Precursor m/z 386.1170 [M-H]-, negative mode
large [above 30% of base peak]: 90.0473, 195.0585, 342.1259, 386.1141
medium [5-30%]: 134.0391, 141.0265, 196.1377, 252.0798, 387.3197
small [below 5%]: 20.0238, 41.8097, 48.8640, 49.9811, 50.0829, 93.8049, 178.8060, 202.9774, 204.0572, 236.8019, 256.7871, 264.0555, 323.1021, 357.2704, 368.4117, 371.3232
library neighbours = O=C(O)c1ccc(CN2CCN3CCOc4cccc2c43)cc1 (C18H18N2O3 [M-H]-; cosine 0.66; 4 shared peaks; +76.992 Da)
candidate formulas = C20H22FN3S2 (+0.9 ppm), C21H22ClNO4 (+1.4 ppm), C16H22FN3O5S (-5.5 ppm), C22H20F3NS (-6.7 ppm), C16H28ClF2NOS2 (-6.8 ppm); 128 CHNOPSFCl formulas within 10 ppm
formula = C21H22ClNO4
neutral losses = CO2 (carbon dioxide) to 342.1259
groups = carboxylic acid; amide; benzene ring; aryl chloride
smiles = CN(Cc1ccc(C(=O)O)cc1)C(=O)C1(c2ccccc2Cl)CCOCC1
name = 4-({1-[4-(2-chlorophenyl)oxan-4-yl]-N-methylformamido}methyl)benzoic acid
instrument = Bruker timsTOF Pro 2
collision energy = 40 eV
ccs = 219.1
